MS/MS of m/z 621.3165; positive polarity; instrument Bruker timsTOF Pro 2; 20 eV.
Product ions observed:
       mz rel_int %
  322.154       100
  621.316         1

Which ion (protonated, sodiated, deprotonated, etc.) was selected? [2M+Na]+. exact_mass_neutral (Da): 299.1634. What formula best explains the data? C17H21N3O2.
